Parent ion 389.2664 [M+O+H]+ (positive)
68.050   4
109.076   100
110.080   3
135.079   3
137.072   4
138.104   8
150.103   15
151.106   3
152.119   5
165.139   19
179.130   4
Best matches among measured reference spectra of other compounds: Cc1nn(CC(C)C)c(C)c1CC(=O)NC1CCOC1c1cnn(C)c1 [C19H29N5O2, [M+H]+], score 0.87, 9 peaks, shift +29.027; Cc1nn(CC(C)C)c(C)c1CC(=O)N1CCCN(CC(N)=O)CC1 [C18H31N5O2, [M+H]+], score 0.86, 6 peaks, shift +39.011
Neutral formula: C20H32N6O
Contained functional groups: amide, piperidine, pyrazole
Elucidated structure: CCc1nc(C2CCN(C(=O)Cc3c(C)nn(CC(C)C)c3C)CC2)n[nH]1
Which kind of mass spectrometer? Bruker timsTOF Pro 2
Energy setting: 60 eV
CCS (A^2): 208.3
